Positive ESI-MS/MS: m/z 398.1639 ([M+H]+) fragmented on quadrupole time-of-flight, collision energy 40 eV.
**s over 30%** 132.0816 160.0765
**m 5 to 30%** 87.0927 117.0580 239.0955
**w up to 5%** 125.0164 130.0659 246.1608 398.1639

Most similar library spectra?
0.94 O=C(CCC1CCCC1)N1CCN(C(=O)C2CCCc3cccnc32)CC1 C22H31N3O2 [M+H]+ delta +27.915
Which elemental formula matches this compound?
C22H24ClN3O2
Determine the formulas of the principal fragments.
239.0955 C12H16ClN2O+, 160.0765 C10H10NO+, 132.0816 C9H10N+, 117.0580 C8H7N+, 87.0927 C4H11N2+
Motif-indicating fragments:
125.0164 = chlorobenzyl
Structure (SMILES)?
O=C(Cc1ccccc1Cl)N1CCN(C(=O)C2CCCc3cccnc32)CC1
